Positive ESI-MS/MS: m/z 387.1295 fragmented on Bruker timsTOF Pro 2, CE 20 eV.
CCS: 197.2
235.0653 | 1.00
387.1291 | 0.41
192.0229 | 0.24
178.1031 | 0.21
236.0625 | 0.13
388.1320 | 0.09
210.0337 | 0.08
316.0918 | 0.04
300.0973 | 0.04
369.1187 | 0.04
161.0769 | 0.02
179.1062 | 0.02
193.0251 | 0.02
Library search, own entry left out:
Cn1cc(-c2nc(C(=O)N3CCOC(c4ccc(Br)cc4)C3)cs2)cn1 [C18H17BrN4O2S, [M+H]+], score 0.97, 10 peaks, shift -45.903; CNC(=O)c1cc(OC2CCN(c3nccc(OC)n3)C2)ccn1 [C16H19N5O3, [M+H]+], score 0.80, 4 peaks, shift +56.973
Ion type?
[M+H]+
Identify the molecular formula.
C19H19FN4O2S
Best-matching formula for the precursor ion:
C19H20FN4O2S+
Count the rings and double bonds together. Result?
12
Identified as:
2-(4-fluoro-3-methylphenyl)-4-[2-(1-methyl-1H-pyrazol-4-yl)-1,3-thiazole-4-carbonyl]morpholine
Predicted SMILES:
Cc1cc(C2CN(C(=O)c3csc(-c4cnn(C)c4)n3)CCO2)ccc1F
